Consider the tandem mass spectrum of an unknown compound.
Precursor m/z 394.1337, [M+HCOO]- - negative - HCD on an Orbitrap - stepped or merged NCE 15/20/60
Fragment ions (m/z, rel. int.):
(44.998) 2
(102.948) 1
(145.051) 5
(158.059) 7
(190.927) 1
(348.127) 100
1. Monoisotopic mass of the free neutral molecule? 349.1361
2. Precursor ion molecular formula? C20H20N5O2S-
3. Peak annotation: 348.127 C19H18N5S-; 158.059 C8H6N4-; 145.051 C7H5N4-
4. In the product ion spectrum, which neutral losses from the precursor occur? CH2O2 (formic acid from the adduct) to 348.127
5. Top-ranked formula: C19H19N5S
6. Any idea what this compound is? N-[2-(1-benzothiophen-3-yl)-2-(dimethylamino)ethyl]pyrido[3,4-d]pyrimidin-4-amine
7. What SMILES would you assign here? CN(C)C(CNc1ncnc2cnccc12)c1csc2ccccc12
